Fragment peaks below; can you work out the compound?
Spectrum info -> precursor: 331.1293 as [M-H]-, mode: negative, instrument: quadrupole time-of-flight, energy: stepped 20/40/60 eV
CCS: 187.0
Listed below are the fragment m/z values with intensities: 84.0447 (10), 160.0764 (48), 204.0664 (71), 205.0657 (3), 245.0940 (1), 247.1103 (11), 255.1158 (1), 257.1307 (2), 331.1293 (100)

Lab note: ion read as [M-H]-, so M = 331.1293 + 1.0073 = 332.1366 Da.
Tolerance 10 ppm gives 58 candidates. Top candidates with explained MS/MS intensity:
C11H21N6O4P +1.2 ppm, 100%
C17H20N2O5 -1.9 ppm, 98%
C10H20N8O3S -4.0 ppm, 100%
Although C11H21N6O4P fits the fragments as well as C17H20N2O5 does, the formula is C17H20N2O5 (-1.9 ppm, RDBE 9).
Product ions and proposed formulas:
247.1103 C13H15N2O3-, loss of C4H4O2
204.0664 C11H10NO3-, loss of C6H9NO2
160.0764 C10H10NO-, loss of C7H9NO4
84.0447 C4H6NO-, loss of C13H13NO4
Give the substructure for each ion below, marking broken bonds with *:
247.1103 *OCCN(*)C(=O)c1cccc(N2CCCC2=O)c1
160.0764 *c1cccc(N2CCCC2=O)c1
84.0447 *N1CCCC1=O
Record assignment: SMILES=O=C(O)CC1CN(C(=O)c2cccc(N3CCCC3=O)c2)CCO1; formula=C17H20N2O5
